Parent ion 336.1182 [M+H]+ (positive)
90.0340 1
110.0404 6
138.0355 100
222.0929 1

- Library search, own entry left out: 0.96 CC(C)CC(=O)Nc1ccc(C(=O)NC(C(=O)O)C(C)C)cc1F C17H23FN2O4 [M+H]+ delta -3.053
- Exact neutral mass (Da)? 335.1104
- Which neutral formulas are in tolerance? C16H18FN3O2S (+1.6 ppm), C13H22ClF4NS (+3.5 ppm), C18H19ClFNO2 (+6.2 ppm), C18H16F3NO2 (-7.1 ppm); 68 CHNOPSFCl formulas within 10 ppm
- Top-ranked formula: C16H18FN3O2S
- What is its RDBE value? 9
- Proposed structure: CC(C)CC(=O)Nc1ccc(C(=O)N(C)c2nccs2)cc1F
- Instrument: Bruker timsTOF Pro 2
- CE: 40 eV
- Collision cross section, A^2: 185.6
